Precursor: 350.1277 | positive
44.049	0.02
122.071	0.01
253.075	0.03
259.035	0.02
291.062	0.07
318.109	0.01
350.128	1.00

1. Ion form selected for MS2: [M+H]+
2. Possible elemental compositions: C15H19N5O3S (-1.3 ppm), C17H20ClN3O3 (+3.2 ppm), C11H22ClF2N3O5 (-3.4 ppm); 38 CHNOPSFCl formulas within 5 ppm
3. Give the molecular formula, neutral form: C15H19N5O3S
4. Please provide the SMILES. Cc1noc(C)c1S(=O)(=O)N1CC2CN(c3cnccn3)CC2C1
5. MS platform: Orbitrap ID-X
6. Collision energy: 20% (normalized)
